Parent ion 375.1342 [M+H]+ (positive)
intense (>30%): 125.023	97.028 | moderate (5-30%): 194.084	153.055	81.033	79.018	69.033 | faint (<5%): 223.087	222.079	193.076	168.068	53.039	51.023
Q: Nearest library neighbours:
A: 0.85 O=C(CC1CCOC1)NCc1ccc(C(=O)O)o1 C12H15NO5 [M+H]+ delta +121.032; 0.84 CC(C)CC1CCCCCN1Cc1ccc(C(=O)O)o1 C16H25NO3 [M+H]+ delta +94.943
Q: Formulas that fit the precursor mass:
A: C22H18N2O4 (+0.7 ppm), C20H20F2N2OS (+1.3 ppm), C12H24FN2O8P (+4.0 ppm); 60 CHNOPSFCl formulas within 5 ppm
Q: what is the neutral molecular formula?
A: C22H18N2O4
Q: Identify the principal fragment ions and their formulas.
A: 194.084 C13H10N2+, 153.055 C8H9O3+, 125.023 C6H5O3+, 97.028 C5H5O2+, 79.018 C5H3O+
Q: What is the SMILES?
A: n1c(-c2ccc(OCc3ccc(C(=O)OCC)o3)cc2)cnc2ccccc12
Q: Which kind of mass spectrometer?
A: Orbitrap ID-X
Q: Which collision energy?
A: NCE 60%
